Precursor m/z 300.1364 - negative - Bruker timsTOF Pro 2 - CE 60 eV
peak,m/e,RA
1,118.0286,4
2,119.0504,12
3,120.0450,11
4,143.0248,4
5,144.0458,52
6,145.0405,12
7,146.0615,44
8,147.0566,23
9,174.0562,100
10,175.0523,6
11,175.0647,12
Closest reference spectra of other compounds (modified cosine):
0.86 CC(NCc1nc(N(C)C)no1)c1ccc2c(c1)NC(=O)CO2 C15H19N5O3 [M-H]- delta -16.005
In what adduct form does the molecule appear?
[M-H]-
Candidate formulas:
C13H26ClF2NS (-1.9 ppm), C14H24NO4P (-2.1 ppm), C16H19N3O3 (+3.4 ppm), C9H16FN9O2 (+8.6 ppm); 30 CHNOPSFCl formulas within 10 ppm
Elemental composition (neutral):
C16H19N3O3
Identify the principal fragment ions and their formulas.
174.0562 C10H8NO2-; 146.0615 C9H8NO-; 144.0458 C9H6NO-
What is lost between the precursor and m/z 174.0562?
C6H10N2O
SMILES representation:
Cc1nc(CNC(C)c2ccc3c(c2)NC(=O)CO3)oc1C
